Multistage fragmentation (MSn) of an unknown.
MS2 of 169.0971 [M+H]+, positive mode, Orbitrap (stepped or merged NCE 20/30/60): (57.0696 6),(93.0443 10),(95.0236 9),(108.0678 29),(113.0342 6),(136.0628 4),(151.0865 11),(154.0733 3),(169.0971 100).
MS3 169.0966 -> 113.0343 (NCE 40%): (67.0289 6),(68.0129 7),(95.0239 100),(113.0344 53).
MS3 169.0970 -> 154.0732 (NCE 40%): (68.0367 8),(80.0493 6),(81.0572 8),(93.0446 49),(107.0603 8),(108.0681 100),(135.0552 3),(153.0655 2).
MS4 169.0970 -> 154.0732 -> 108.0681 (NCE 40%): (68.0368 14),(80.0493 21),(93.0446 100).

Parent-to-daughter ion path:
C8H13N2O2+ -(C4H8)-> C4H5N2O2+
C8H13N2O2+ -(CH3)-> C7H10N2O2+ -(CH2O2)-> C6H8N2+
Anyone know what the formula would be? C8H12N2O2
Resolved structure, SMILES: CC(C)(C)c1[nH]cnc1C(=O)O
